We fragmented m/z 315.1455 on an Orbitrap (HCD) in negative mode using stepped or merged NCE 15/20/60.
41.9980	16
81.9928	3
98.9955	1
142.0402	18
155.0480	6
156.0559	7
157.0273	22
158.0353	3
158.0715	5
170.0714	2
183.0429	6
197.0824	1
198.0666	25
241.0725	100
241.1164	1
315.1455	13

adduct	[M-H]-
candidate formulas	C12H24F3N2O2P (+0.1 ppm), C11H20F4N4O2 (+1.7 ppm), C16H20N4O3 (-2.4 ppm); 19 CHNOPSFCl formulas within 5 ppm
formula	C16H20N4O3
fragments	241.0725 C12H9N4O2-; 198.0666 C11H8N3O-; 157.0273 C8H3N3O-
diagnostic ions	41.9980 = cyanate
groups	lactam; aniline nitrogen; nitrile; carbamate; benzene ring
smiles	CC1Nc2cc(C#N)ccc2NC(=O)C1NC(=O)OC(C)(C)C
